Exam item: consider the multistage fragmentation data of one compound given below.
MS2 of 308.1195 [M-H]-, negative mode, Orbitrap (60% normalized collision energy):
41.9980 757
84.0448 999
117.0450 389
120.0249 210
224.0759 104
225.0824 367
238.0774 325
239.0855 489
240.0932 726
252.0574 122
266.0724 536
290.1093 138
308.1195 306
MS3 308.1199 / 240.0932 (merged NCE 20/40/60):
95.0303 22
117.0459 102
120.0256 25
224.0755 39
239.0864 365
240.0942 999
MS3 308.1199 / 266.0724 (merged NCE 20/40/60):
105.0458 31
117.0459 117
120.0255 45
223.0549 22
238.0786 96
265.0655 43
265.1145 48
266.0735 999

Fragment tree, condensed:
C18H15FN3O-, minus C4H4O gives C14H11FN3-
Formula: C18H16FN3O
Class: Organoheterocyclic compounds > Azoles > Imidazoles
Smiles: Cc1ccn2c(NC(=O)C3CC3)c(-c3ccc(F)cc3)nc2c1
